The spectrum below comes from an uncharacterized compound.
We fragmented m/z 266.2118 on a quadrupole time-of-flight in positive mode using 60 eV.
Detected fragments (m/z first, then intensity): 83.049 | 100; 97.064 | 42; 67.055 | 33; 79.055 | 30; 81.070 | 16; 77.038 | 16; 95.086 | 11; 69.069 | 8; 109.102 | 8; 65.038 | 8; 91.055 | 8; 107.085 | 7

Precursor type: [M+H-H2O]+. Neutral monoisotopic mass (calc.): 283.2147. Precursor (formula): C16H28NO2+. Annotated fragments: 97.064 C6H9O+, 83.049 C5H7O+, 67.055 C5H7+. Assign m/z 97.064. C6H9O+. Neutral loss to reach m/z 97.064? C10H19NO. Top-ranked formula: C16H29NO3. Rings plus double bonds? 3. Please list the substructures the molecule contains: amide, alcohol. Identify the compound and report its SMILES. CC(C(=O)NCC1(C)CCCCC1O)C1CCOCC1. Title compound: N-[(2-hydroxy-1-methylcyclohexyl)methyl]-2-(oxan-4-yl)propanamide.
